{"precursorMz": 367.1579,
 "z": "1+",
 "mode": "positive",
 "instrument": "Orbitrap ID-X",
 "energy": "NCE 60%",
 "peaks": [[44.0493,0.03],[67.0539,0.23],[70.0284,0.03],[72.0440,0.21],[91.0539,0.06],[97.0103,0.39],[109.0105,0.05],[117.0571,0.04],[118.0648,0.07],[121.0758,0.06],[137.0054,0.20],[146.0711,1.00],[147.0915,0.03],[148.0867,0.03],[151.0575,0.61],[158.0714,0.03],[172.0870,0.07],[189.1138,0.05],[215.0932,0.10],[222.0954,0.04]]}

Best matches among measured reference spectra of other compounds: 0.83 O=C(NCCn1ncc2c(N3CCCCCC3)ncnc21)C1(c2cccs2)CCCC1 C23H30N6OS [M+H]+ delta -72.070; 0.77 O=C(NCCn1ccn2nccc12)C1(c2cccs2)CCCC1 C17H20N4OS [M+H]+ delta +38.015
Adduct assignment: [M+H]+
Formulas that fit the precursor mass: C11H22N6O8 (+1.9 ppm), C20H22N4OS (-2.2 ppm), C14H27ClN4O3S (+3.8 ppm); 41 CHNOPSFCl formulas within 5 ppm
What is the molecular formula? C20H22N4OS
Annotated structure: c1cncc(-c2cnn(CCNC(=O)C3(c4cccs4)CCCC3)c2)c1
